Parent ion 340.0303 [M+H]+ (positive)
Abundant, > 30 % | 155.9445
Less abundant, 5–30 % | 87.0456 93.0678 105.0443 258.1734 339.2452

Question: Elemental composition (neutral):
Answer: C13H14BrN3O3
Question: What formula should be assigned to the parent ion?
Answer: C13H15BrN3O3+
Question: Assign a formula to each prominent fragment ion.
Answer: 155.9445 C5H3BrN+; 105.0443 C6H5N2+; 87.0456 C4H7O2+
Question: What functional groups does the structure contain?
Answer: pyridine, aryl bromide
Question: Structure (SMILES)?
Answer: CCOC1(c2nnc(-c3ccncc3Br)o2)CCOC1
Question: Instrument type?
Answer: Bruker timsTOF Pro 2
Question: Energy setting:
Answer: 40 eV
Question: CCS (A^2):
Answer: 198.1
